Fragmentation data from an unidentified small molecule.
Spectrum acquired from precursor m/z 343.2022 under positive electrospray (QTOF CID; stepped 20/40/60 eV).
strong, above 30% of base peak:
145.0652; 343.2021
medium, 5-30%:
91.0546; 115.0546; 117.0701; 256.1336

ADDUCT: [M+H]+
FORMULA: C20H26N2O3
SMILES: O=C(c1ccc2c(c1)CCC2)N1CCCC(C(=O)N2CCOCC2)C1
